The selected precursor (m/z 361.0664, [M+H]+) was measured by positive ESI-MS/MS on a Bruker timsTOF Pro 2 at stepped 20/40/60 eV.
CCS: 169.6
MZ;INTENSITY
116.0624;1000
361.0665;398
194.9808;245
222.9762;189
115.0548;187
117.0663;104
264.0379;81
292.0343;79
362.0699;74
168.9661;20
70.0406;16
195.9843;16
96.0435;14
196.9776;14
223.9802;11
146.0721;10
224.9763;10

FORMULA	C16H17BrN4O
SMILES	C1(C(=O)N2CCC(n3cncn3)C2)(c2ccc(Br)cc2)CC1
NAME	1-{1-[1-(4-bromophenyl)cyclopropanecarbonyl]pyrrolidin-3-yl}-1H-1,2,4-triazole
